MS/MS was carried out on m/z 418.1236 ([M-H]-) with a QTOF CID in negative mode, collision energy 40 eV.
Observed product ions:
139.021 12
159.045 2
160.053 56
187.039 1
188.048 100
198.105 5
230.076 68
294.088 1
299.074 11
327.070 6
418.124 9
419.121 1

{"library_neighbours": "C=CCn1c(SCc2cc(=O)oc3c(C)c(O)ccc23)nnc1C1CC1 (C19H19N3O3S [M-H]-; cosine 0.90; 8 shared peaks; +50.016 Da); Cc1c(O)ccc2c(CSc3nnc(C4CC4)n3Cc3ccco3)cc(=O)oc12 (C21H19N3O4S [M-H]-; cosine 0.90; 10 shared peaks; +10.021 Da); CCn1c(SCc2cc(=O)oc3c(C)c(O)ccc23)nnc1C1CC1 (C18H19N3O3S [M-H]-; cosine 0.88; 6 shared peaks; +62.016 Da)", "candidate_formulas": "C17H27Cl2N5OS (-1.1 ppm), C23H21N3O3S (+1.2 ppm), C12H27ClFN7O2S2 (-7.5 ppm), C18H26ClNO8 (-9.1 ppm); 180 CHNOPSFCl formulas within 10 ppm", "formula": "C23H21N3O3S", "fragments": "327.070 C16H13N3O3S-, 230.076 C12H12N3S-, 198.105 C12H12N3-", "smiles": "Cc1c(O)ccc2c(CSc3nnc(C4CC4)n3Cc3ccccc3)cc(=O)oc12"}
